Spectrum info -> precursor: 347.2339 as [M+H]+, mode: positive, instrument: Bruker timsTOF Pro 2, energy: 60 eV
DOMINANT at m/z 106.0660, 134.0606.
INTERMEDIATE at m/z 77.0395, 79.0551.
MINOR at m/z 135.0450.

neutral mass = 346.2256
formula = C20H30N2O3
name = N-(2-cyclobutyl-3-hydroxypropyl)-3-methyl-4-(3-methylbutanamido)benzamide
smiles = Cc1cc(C(=O)NCC(CO)C2CCC2)ccc1NC(=O)CC(C)C
